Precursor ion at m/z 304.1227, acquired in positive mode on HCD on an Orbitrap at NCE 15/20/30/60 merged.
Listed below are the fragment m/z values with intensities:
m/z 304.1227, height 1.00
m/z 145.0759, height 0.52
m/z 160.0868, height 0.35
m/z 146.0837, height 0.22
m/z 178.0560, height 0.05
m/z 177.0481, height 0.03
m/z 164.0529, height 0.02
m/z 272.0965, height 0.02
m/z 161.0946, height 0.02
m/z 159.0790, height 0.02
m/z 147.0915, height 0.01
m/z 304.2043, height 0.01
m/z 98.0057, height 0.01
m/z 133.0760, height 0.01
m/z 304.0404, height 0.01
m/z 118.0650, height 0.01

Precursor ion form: [M+H]+. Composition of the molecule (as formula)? C14H17N5OS. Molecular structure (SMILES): COCCc1nnc2sc(-c3ccc(N(C)C)cc3)nn12.
